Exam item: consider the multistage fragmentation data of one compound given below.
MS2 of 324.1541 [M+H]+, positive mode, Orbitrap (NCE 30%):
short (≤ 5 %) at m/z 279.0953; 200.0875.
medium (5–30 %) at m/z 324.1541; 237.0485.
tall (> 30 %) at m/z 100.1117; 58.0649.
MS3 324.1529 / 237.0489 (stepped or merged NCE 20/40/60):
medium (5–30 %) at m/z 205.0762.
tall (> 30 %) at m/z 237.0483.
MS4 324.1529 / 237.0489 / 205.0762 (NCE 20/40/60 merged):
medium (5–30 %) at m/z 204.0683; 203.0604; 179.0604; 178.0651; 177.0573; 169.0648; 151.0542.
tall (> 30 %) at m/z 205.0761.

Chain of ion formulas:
C19H22N3S+, minus C5H13N gives C14H9N2S+, minus S gives C14H9N2+
Formula	C19H21N3S
Class	Phenothiazines
Smiles	c12ccccc1Sc1ccc(C#N)cc1N2CC(C)CN(C)C
Name	Cyamemazine
